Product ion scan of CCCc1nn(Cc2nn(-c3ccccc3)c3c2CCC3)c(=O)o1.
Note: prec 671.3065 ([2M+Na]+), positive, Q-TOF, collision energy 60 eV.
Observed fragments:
m_z = { 347.1483, 206.0948, 275.1519 };
i = { 100, 18, 8 };
ion = ["C18H20N4NaO2+", "", ""]
Collision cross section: 255.1
